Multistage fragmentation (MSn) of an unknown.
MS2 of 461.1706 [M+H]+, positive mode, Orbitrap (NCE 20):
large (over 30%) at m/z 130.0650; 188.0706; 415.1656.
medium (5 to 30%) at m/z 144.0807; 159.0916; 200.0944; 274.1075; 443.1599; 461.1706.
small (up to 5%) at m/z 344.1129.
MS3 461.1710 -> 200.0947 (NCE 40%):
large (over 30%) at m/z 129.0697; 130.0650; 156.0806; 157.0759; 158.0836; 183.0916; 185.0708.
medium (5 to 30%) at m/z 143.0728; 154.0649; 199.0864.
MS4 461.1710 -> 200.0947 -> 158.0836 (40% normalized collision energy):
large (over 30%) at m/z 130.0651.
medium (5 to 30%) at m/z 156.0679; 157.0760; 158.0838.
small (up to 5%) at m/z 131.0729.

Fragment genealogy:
C26H25N2O6+ -(C14H13O5)-> C12H12N2O+ -(C2H2O)-> C10H10N2+
formula	C26H24N2O6
class	Organic acids and derivatives / Carboxylic acids and derivatives
smiles	Cc1c(OCC(=O)NC(Cc2c[nH]c3ccccc23)C(=O)O)ccc2c3c(c(=O)oc12)CCC3
name	EiM07-17170
